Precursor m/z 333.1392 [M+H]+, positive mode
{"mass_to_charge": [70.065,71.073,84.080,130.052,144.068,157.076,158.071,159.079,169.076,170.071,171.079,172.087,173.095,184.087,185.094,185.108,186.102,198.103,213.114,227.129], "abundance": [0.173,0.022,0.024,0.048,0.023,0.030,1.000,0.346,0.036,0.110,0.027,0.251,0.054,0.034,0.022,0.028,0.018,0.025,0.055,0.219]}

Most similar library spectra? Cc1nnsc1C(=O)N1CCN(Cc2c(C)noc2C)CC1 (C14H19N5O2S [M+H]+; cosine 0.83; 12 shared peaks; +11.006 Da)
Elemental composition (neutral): C16H20N4O2S
Parent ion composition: C16H21N4O2S+
Seeing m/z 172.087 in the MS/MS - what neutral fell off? C6H11NO2S
RDBE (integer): 9
SMILES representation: CN(C1CCN(c2ncnc3ccccc23)C1)S(=O)(=O)C1CC1
Instrument: Orbitrap ID-X
Which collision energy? 60% (normalized)
